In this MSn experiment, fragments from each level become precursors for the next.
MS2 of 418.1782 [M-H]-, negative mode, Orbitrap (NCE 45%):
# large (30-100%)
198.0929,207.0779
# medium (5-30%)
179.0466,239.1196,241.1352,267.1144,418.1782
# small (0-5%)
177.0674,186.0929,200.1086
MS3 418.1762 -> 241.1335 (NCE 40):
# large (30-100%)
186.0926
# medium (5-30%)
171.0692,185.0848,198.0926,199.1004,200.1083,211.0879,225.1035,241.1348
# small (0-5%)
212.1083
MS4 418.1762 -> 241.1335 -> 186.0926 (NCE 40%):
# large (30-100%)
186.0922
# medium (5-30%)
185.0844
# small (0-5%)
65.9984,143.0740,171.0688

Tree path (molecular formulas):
C24H24N3O4- -(C9H7NO3)-> C15H17N2O- -(C3H5N)-> C12H12NO-
Question: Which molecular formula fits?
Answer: C24H25N3O4
Question: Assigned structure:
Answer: Cc1cc(C)c2[nH]c3c(c(=O)c2c1)CN(CC(=O)Nc1ccc2c(c1)OCCO2)CC3
